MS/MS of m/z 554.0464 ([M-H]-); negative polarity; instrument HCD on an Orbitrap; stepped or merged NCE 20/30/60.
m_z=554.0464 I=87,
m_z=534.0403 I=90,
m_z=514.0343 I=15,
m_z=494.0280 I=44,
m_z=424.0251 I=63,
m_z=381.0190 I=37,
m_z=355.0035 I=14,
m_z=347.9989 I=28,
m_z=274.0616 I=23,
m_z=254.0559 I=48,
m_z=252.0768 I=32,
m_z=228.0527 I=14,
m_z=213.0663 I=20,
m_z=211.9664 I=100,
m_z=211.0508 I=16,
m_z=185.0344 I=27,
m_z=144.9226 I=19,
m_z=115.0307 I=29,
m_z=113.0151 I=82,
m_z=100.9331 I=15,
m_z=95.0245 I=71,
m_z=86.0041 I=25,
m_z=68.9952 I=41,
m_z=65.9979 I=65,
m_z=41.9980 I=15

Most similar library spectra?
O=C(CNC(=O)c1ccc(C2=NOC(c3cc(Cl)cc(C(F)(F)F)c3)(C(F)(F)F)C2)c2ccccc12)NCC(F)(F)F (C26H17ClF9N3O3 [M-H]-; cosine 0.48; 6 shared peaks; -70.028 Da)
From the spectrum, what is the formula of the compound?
C22H17Cl2F6N3O3
Class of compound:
Benzoic acids and derivatives
Record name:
Fluralaner
Resolved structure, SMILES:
Cc1cc(C2=NOC(c3cc(Cl)cc(Cl)c3)(C(F)(F)F)C2)ccc1C(=O)NCC(=O)NCC(F)(F)F
